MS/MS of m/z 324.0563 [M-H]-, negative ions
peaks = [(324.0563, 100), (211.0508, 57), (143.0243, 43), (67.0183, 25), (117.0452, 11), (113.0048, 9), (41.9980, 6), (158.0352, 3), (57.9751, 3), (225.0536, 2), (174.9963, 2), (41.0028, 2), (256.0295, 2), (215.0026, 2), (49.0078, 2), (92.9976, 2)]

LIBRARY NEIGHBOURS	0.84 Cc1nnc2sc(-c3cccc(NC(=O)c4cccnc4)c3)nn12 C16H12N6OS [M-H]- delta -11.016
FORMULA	C15H11N5O2S
FRAGMENTS	67.0183 C4H3O-, 41.9980 CNO-
RDBE	13
GROUPS	amide, benzene ring, furan
SMILES	Cc1nnc2sc(-c3ccc(NC(=O)c4ccco4)cc3)nn12
INSTRUMENT	Orbitrap ID-X
COLLISION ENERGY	stepped or merged NCE 20/45/60
